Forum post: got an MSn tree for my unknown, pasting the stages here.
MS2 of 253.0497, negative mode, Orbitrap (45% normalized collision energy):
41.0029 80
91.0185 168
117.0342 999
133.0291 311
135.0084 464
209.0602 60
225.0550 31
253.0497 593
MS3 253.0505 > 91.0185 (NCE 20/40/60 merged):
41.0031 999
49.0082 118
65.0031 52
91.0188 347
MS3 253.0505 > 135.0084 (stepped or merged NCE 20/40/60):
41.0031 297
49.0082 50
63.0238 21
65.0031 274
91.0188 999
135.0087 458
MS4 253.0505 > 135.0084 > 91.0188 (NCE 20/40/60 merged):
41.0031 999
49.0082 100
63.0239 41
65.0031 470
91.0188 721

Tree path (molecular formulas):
C15H9O4- -(C9H6O3)-> C6H3O-
{"adduct": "[M-H]-", "formula": "C15H10O4", "class": "Flavones", "name": "4',5-Dihydroxyflavone", "smiles": "O=c1cc(-c2ccc(O)cc2)oc2cccc(O)c12"}
